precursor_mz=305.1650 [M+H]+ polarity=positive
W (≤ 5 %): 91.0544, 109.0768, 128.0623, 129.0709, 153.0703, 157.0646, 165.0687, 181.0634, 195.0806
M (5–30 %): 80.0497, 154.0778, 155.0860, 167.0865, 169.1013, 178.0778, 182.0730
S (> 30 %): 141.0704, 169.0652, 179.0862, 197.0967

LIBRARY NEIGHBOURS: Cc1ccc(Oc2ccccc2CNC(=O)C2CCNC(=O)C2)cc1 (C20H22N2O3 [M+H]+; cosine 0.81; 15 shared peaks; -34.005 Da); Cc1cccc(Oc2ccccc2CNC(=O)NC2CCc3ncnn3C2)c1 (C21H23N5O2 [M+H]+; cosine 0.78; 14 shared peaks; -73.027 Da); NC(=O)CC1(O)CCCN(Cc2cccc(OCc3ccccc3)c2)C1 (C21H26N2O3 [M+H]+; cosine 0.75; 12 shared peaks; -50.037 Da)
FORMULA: C20H20N2O
SMILES: c1ccc2c3c(ccc2c1)C(NCc1ccncc1)CCCO3
INSTRUMENT: Bruker timsTOF Pro 2
COLLISION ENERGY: 40 eV
CCS: 165.0
